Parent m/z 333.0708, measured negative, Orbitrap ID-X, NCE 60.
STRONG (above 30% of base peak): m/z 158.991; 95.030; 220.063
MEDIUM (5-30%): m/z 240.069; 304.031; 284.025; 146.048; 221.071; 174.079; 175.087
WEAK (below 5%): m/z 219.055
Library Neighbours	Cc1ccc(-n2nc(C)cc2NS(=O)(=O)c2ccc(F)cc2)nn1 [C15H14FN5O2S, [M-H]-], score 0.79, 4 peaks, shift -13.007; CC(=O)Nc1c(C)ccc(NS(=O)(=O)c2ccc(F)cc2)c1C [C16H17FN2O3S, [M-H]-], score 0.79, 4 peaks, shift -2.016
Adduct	[M-H]-
Candidate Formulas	C11H22Cl2FN2O2P (+0.2 ppm), C12H19F4O2PS (+0.4 ppm), C9H23N2O5PS2 (-1.6 ppm), C16H15FN2O3S (-2.0 ppm), C16H13ClF2N4 (-4.8 ppm); 50 CHNOPSFCl formulas within 5 ppm
Formula	C16H15FN2O3S
Groups	lactam, aniline nitrogen, sulfonamide, benzene ring, aryl fluoride
Smiles	CCN1C(=O)Cc2cc(NS(=O)(=O)c3ccccc3F)ccc21
